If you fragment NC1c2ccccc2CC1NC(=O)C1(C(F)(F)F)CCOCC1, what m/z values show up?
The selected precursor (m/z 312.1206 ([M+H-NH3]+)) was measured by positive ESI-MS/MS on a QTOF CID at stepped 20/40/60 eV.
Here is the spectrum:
<peaks>
  m/z: 312.1209 | I: 1.000 [C16H17F3NO2+]
  m/z: 181.0475 | I: 0.189 [C7H8F3O2+]
  m/z: 153.0524 | I: 0.337 [C6H8F3O+]
  m/z: 133.0461 | I: 0.217 [C6H7F2O+]
  m/z: 131.0735 | I: 0.229
  m/z: 115.0351 | I: 0.151 [C6H5F2+]
  m/z: 105.0514 | I: 0.192 [C5H7F2+]
  m/z: 85.0450 | I: 0.140
</peaks>
